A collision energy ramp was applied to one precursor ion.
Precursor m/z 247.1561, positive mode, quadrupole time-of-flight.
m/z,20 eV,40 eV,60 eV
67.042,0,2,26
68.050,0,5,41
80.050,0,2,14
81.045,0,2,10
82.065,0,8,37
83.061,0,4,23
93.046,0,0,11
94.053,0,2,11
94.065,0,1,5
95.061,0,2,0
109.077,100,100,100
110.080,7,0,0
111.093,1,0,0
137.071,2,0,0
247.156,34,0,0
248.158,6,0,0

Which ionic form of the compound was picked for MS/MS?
[M+H]+
Give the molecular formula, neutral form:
C13H18N4O
Identify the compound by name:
3-(1-ethylcyclopropyl)-5-[1-(1-methyl-1H-pyrazol-4-yl)ethyl]-1,2,4-oxadiazole
Proposed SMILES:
CCC1(c2noc(C(C)c3cnn(C)c3)n2)CC1
